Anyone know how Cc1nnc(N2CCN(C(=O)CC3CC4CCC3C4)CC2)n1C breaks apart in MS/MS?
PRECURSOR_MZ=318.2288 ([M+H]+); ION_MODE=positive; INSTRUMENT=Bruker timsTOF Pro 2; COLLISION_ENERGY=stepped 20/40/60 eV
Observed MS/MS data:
TALL, over 30%: [182.1406 318.2298]
MEDIUM, 5 to 30%: [139.0985]
SHORT, up to 5%: [67.0551 95.0863 109.1019 113.0829 125.0828]
CCS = 176.1
